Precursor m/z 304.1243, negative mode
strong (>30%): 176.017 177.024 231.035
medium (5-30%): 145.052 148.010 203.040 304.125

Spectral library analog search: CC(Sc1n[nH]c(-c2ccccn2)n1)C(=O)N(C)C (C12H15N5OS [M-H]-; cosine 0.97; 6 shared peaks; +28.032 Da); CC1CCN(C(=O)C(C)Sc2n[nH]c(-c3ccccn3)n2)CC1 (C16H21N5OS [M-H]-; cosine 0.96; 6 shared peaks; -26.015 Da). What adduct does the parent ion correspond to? [M-H]-. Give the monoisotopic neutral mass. 305.1310. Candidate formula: C14H19N5OS. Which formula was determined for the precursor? C14H18N5OS-. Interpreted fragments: 231.035 C10H7N4OS-; 203.040 C9H7N4S-; 177.024 C7H5N4S-. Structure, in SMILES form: n1ccccc1-c1nc(SC(C)C(=O)N(CC)CC)n[nH]1. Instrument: Bruker timsTOF Pro 2. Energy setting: stepped 20/40/60 eV. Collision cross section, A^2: 175.9.
